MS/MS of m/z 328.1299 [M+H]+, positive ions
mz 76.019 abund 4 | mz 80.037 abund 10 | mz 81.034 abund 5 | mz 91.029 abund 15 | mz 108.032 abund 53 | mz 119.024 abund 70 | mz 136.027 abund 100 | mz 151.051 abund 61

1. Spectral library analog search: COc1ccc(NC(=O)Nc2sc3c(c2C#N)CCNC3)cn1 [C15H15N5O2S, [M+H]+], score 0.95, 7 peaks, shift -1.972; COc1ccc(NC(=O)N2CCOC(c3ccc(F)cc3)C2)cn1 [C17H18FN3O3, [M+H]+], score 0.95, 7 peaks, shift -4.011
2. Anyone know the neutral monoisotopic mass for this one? 327.1219
3. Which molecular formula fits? C17H17N3O4
4. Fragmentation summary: 151.051 C7H7N2O2+, 136.027 C6H4N2O2+, 119.024 C6H3N2O+, 108.032 C5H4N2O+, 91.029 C5H3N2+, 81.034 C5H5O+, 80.037 C4H4N2+, 76.019 C5H2N+
5. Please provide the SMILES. COc1ccc(NC(=O)N(Cc2ccco2)Cc2ccco2)cn1
6. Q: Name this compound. 3,3-bis[(furan-2-yl)methyl]-1-(6-methoxypyridin-3-yl)urea
7. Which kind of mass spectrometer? Bruker timsTOF Pro 2
8. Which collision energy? 60 eV
9. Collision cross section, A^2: 176.8
